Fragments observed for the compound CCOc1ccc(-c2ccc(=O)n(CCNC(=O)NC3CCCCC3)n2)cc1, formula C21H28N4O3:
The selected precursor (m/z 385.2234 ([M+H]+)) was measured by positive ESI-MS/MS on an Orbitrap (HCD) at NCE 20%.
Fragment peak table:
ProductMz | Intensity (%) | assignment
---: | ---: | ---:
100.112 | 25 | C6H14N+
243.112 | 62 | C14H15N2O2+
260.139 | 100 | C14H18N3O2+
286.118 | 21 | C15H16N3O3+
